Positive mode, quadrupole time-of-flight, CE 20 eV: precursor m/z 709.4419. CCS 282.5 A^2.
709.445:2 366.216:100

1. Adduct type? [2M+Na]+
2. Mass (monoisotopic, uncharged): 343.2260
3. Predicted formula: C20H29N3O2
4. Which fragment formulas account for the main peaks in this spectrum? 366.216 C20H29N3NaO2+
